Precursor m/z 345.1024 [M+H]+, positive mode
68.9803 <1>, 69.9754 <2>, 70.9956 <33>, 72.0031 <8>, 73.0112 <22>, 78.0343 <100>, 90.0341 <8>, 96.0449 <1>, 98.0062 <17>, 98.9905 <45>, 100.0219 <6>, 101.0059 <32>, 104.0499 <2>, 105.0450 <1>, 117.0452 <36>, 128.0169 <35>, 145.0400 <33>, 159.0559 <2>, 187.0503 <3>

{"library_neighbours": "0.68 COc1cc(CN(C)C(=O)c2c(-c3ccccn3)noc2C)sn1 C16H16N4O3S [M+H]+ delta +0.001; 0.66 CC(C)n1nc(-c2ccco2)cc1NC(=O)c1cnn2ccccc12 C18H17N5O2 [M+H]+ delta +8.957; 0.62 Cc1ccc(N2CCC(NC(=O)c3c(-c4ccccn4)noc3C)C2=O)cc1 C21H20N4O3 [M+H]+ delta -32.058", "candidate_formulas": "C16H16N4O3S (+2.4 ppm), C12H24O7S2 (-3.6 ppm), C9H19ClFN6O3P (+6.5 ppm), C10H18ClF5N2O3 (+7.3 ppm), C13H20N4O3S2 (-7.4 ppm); 94 CHNOPSFCl formulas within 10 ppm", "formula": "C16H16N4O3S", "precursor_ion": "C16H17N4O3S+", "fragments": "145.0400 C8H5N2O+, 128.0169 C5H6NOS+, 117.0452 C7H5N2+, 98.9905 C4H3OS+, 78.0343 C5H4N+", "smiles": "COc1nscc1CN(C)C(=O)c1c(-c2ccccn2)noc1C", "instrument": "Bruker timsTOF Pro 2", "collision_energy": "60 eV", "ccs": "173.1"}
